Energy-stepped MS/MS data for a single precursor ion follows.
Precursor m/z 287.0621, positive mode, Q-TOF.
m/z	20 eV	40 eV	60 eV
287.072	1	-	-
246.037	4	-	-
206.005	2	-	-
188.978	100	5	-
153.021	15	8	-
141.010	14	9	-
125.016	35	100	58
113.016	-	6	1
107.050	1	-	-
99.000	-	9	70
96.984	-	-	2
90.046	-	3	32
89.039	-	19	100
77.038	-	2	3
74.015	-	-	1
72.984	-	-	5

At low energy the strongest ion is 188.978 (C7H6ClO2S+), but at high energy 89.039 (C7H5+) outgrows it.
Adduct:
[M+H]+
Formula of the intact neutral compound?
C12H15ClN2O2S
Assigned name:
2-chloro-N-(1-cyanobutan-2-yl)-4-methylbenzene-1-sulfonamide
Elucidated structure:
CCC(CC#N)NS(=O)(=O)c1ccc(C)cc1Cl
